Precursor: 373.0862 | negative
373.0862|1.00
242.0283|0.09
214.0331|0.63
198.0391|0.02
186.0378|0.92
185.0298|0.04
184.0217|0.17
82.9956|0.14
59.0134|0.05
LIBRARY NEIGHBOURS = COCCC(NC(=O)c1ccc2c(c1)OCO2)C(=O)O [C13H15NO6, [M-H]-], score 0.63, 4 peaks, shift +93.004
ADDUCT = [M-H]-
FORMULA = C18H18N2O5S
FRAGMENTS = 242.0283 C13H8NO2S-, 214.0331 C12H8NOS-, 82.9956 C4H3S-, 59.0134 C2H3O2-
RDBE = 11
SMILES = O=C(C1=C(O)C(=O)N(CCOCCO)C1c1ccccn1)c1cccs1
INSTRUMENT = Orbitrap ID-X
COLLISION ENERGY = merged NCE 20/45/60
